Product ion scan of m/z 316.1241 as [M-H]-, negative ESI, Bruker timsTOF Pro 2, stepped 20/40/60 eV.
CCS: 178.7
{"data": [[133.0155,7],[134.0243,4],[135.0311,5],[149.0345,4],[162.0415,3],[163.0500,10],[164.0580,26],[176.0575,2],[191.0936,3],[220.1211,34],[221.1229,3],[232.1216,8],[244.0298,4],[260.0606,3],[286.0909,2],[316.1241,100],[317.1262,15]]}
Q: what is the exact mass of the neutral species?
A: 317.1310
Q: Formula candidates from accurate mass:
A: C15H19N5OS (+1.1 ppm), C11H24FNO6S (+1.7 ppm), C20H16FN3 (-4.6 ppm), C10H25FN3O3PS (-7.7 ppm), C9H24ClN5O3S (+8.0 ppm); 40 CHNOPSFCl formulas within 10 ppm
Q: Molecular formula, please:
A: C15H19N5OS
Q: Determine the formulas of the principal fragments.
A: 232.1216 C11H14N5O-, 220.1211 C10H14N5O-, 164.0580 C6H6N5O-, 163.0500 C6H5N5O-, 133.0155 C5HN4O-
Q: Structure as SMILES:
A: CN(Cc1cccs1)c1nc2c(cnn2C(C)(C)C)c(=O)[nH]1
Q: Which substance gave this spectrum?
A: 1-tert-butyl-6-{methyl[(thiophen-2-yl)methyl]amino}-1H,4H,5H-pyrazolo[3,4-d]pyrimidin-4-one
